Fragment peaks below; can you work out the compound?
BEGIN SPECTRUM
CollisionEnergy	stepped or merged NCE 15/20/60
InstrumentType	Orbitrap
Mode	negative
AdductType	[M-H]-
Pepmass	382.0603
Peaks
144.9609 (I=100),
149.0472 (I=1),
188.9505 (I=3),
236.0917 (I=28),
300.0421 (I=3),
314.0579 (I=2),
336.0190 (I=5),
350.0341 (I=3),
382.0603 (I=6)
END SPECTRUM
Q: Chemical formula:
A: C18H19Cl2NO4
Q: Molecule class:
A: Organoheterocyclic compounds > Pyridines and derivatives > Hydropyridines
Q: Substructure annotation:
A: ester, methoxy, benzene ring, aryl chloride
Q: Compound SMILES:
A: CCOC(=O)C1=C(C)NC(C)=C(C(=O)OC)C1c1cccc(Cl)c1Cl
Q: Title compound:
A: felodipine
